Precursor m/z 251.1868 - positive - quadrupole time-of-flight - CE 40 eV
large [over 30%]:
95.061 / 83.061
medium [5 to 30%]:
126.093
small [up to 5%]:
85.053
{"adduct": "[M+H]+", "candidate_formulas": "C13H22N4O (+0.6 ppm), C12H26O5 (+6.0 ppm), C12H27ClN2O (-6.7 ppm); 5 CHNOPSFCl formulas within 10 ppm", "formula": "C13H22N4O", "fragments": "126.093 C7H12NO+, 95.061 C5H7N2+, 83.061 C4H7N2+", "rdbe": "5", "name": "[(4-cyclopropylmorpholin-2-yl)methyl][(1-methyl-1H-imidazol-5-yl)methyl]amine", "smiles": "Cn1cncc1CNCC1CN(C2CC2)CCO1"}
